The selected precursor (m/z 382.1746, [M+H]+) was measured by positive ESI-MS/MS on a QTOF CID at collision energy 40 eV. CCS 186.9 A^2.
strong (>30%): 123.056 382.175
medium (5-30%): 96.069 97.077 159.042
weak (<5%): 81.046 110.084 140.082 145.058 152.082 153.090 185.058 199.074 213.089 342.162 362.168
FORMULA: C19H22F3N3O2
SMILES: Cc1cc(C(=O)NCC2(c3cccc(C(F)(F)F)c3)CCOCC2)n(C)n1
NAME: 1,3-dimethyl-N-({4-[3-(trifluoromethyl)phenyl]oxan-4-yl}methyl)-1H-pyrazole-5-carboxamide
